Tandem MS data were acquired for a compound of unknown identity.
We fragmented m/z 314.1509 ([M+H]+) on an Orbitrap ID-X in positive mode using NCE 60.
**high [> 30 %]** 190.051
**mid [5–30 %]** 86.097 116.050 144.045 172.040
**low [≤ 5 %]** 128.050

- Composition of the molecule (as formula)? C17H19N3O3
- Detected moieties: amide, benzene ring, pyridine, pyrrolidine
- What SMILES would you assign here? CC1CCN(C(=O)CNC(=O)c2c[nH]c3ccccc3c2=O)C1
